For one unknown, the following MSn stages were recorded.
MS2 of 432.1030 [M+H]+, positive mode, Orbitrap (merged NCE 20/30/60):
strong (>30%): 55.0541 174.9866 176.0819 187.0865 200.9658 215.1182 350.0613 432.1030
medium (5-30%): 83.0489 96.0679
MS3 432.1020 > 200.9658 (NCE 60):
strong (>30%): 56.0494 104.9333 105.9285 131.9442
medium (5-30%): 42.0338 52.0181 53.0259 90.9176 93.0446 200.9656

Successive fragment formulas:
C19H23BrN5O2+ -(C13H17N3O)-> C6H6BrN2O+
{"formula": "C19H22BrN5O2", "smiles": "CC(=NNC(=O)c1c(Br)c(C)nn1C)c1cccc(NC(=O)C2CCC2)c1"}
